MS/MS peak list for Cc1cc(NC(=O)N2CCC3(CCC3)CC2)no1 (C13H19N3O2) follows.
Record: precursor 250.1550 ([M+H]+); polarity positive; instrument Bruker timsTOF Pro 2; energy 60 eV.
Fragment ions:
above 30% of base peak: 79.054 [C6H7+] / 81.070 [C6H9+] / 67.054 [C5H7+] / 77.038 [C6H5+]
5-30%: 91.054 [C7H7+] / 65.039 [C5H5+] / 69.992 / 125.034 [C5H5N2O2+] / 69.008 [C2HN2O+] / 98.097 [C6H12N+]
below 5%: 105.071 [C8H9+] / 82.065 [C5H8N+] / 69.044 [C3H5N2+] / 94.065 [C6H8N+] / 112.050 [C4H6N3O+] / 109.101 [C8H13+] / 69.070 [C5H9+]
Collision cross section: 158.0
